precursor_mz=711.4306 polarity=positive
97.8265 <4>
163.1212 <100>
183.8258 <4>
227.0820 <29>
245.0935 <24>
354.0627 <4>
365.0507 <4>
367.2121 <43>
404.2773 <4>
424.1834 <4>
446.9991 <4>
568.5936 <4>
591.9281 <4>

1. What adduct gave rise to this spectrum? [2M+Na]+
2. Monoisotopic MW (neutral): 344.2212
3. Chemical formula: C19H28N4O2
4. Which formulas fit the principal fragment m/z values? 227.0820 C13H11N2O2+, 163.1212 C8H16N2Na+
5. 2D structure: O=C(Nc1ccc(OC2CCCC2)nc1)N1CCC(N2CCCC2)C1
6. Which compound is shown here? N-[6-(cyclopentyloxy)pyridin-3-yl]-[1,3'-bipyrrolidine]-1'-carboxamide
7. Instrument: Bruker timsTOF Pro 2
8. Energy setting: 60 eV
9. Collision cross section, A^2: 280.6
